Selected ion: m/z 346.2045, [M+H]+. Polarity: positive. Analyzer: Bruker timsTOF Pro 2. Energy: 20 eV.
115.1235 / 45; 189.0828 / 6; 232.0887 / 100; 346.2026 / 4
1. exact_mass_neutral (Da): 345.1965
2. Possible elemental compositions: C17H31NO4S (-0.5 ppm), C15H25F2N5O2 (-1.2 ppm), C18H24FN5O (+2.1 ppm), C18H27N5S (-4.3 ppm), C17H28FNO5 (+6.0 ppm); 27 CHNOPSFCl formulas within 10 ppm
3. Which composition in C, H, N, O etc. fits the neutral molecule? C18H24FN5O
4. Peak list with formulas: 232.0887 C12H11FN3O+, 189.0828 C11H10FN2+, 115.1235 C6H15N2+
5. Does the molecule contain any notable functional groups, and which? tertiary amine; urea; benzene ring; imidazole; aryl fluoride
6. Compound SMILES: c1ccc(C(NC(=O)N2CCCN(C)CC2)c2nccn2C)c(F)c1
